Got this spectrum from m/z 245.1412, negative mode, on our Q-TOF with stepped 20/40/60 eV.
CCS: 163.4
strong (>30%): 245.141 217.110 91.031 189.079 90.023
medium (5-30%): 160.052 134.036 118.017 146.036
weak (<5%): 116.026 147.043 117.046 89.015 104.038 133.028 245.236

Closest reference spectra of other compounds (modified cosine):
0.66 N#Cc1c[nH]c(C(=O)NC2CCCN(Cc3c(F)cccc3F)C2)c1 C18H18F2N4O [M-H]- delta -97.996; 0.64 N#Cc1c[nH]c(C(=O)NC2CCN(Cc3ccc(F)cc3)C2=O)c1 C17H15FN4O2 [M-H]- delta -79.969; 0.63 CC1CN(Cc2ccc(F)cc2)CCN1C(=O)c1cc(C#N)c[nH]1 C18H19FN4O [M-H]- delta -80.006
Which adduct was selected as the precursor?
[M-H]-
Give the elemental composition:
C13H18N4O
Enter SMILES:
CCN(CCNC(=O)c1cc(C#N)c[nH]1)C1CC1
